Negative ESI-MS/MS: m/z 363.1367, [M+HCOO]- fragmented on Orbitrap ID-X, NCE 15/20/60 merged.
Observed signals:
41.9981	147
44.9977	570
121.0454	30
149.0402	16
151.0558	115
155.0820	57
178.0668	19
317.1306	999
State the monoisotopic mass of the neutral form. 318.1380
Which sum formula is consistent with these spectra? C17H19FN2O3
For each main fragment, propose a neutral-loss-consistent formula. 317.1306 C17H18FN2O3-, 155.0820 C7H11N2O2-, 41.9981 CNO-
Neutral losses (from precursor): CH2O2 (formic acid from the adduct) to 317.1306
Title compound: N-[(5-fluoro-3-methyl-1-benzofuran-2-yl)methyl]-1-methyl-2-oxopiperidine-4-carboxamide
Which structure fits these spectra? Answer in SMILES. Cc1c(CNC(=O)C2CCN(C)C(=O)C2)oc2ccc(F)cc12
